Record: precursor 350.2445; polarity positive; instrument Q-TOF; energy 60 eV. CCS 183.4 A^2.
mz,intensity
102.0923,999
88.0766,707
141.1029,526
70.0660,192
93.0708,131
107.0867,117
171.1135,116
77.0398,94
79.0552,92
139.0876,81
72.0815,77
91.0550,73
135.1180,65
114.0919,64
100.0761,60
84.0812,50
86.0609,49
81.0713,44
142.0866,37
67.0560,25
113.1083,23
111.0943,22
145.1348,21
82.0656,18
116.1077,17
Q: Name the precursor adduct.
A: [M+H]+
Q: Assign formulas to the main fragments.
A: 141.1029 C7H13N2O+, 102.0923 C5H12NO+, 93.0708 C7H9+, 88.0766 C4H10NO+, 70.0660 C4H8N+
Q: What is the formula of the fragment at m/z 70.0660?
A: C4H8N+
Q: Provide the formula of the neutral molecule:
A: C19H31N3O3
Q: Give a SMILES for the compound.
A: COCCN1CCCN(C(=O)NC2CC3CC2C2CCCC32)CC1=O
Q: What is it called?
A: 4-(2-methoxyethyl)-3-oxo-N-{tricyclo[5.2.1.0,2,6]decan-8-yl}-1,4-diazepane-1-carboxamide
